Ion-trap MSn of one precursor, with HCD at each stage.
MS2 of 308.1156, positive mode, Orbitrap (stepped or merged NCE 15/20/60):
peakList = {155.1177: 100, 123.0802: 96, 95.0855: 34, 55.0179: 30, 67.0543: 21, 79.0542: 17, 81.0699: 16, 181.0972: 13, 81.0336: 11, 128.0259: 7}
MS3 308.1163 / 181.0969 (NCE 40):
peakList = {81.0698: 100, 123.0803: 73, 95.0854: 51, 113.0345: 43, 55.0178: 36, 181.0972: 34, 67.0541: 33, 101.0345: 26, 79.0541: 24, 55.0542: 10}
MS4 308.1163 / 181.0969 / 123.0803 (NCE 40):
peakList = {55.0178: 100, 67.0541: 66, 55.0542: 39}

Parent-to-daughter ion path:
C15H19ClN3O2+, minus C6H6ClN gives C9H13N2O2+, minus CH2N2O gives C8H11O+
1. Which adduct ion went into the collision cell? [M+H]+
2. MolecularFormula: C15H18ClN3O2
3. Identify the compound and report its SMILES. O=C(NNC(=O)C1C2CCCCC21)Nc1ccc(Cl)cc1
